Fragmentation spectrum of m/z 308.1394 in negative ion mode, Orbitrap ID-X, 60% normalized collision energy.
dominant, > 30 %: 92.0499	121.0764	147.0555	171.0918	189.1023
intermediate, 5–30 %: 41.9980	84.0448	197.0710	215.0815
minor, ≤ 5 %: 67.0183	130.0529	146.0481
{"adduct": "[M-H]-", "formula": "C18H19N3O2", "smiles": "Cc1c(NC(=O)Nc2ccccc2)cccc1NC(=O)C1CC1"}
